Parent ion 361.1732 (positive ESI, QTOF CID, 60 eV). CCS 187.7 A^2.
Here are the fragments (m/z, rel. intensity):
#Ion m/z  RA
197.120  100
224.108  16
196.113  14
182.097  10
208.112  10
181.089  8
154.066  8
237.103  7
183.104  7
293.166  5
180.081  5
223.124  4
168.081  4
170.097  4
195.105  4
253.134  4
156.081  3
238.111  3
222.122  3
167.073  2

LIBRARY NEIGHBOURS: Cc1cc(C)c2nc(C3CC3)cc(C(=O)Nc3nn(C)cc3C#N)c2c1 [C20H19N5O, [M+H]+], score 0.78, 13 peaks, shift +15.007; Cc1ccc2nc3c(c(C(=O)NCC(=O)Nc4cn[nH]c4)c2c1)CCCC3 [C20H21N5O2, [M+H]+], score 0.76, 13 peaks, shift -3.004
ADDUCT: [M+H]+
FORMULA: C20H22F2N2O2
FRAGMENTS: 208.112 C15H14N+; 197.120 C14H15N+; 183.104 C13H13N+; 181.089 C13H11N+; 168.081 C12H10N+
SMILES: Cc1cc(C)c2c(C(=O)N3CCC(OC(F)F)C3)cc(C3CC3)nc2c1
NAME: 2-cyclopropyl-4-[(3S)-3-(difluoromethoxy)pyrrolidine-1-carbonyl]-5,7-dimethylquinoline
